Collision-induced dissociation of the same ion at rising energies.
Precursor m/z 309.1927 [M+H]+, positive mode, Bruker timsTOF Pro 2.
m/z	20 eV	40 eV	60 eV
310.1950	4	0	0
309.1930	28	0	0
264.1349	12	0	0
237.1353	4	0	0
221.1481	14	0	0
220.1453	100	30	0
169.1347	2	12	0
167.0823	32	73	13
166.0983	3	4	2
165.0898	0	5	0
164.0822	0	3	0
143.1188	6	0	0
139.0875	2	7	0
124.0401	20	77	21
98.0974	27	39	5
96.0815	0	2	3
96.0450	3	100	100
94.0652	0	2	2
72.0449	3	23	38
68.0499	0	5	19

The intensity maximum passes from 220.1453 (C12H18N3O+) at low energy to 96.0450 (C5H6NO+) at high energy.
FRAGMENTS	264.1349 C13H18N3O3+, 220.1453 C12H18N3O+, 169.1347 C9H17N2O+, 167.0823 C8H11N2O2+, 124.0401 C6H6NO2+, 98.0974 C6H12N+, 96.0450 C5H6NO+, 72.0449 C3H6NO+
FORMULA	C15H24N4O3
SMILES	c1(C(=O)N2CCN(C(=O)N(C)C)CC2(C)C)oc(C)nc1C
